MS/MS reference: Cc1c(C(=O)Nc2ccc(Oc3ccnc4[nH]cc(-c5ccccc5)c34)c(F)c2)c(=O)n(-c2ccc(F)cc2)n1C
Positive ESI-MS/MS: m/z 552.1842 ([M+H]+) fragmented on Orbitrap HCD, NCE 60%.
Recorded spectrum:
STRONG:
194.0841 251.0832 56.0493 193.0762 [C13H9N2+] 124.0556 320.1204
MEDIUM:
319.1127 165.0824 [C9H10FN2+] 299.1063 233.0727 209.0717 126.0347 [C6H5FNO+] 346.0996 [C17H14F2N3O3+] 148.0558 195.0919 [C13H11N2+] 67.0177 226.0745
WEAK:
271.1123 181.0761 [C12H9N2+] 318.1052 [C16H14F2N3O2+]
